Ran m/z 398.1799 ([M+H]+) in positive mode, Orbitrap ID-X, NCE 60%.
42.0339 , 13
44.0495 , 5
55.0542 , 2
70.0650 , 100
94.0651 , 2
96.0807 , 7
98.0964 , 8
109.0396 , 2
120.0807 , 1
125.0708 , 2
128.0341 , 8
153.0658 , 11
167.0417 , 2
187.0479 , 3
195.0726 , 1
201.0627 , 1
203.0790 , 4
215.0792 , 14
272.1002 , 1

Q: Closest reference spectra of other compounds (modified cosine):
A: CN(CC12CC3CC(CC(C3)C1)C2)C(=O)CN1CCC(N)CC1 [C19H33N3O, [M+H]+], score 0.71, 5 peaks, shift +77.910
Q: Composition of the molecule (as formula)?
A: C18H22F3N5O2
Q: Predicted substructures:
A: amide; tertiary amine; piperidine; imidazole; trifluoromethyl
Q: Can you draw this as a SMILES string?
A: Cc1cnc(C(=O)N2CCn3c(C(F)(F)F)nc(C4CCN(C)CC4)c3C2)o1
